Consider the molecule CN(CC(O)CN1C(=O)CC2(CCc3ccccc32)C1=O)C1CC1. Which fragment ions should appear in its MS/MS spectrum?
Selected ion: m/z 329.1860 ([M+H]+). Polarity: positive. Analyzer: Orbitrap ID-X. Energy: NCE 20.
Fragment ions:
70.065 37
110.096 15
132.080 19
149.070 5
181.052 4
230.117 4
258.112 18
271.144 6
329.186 100
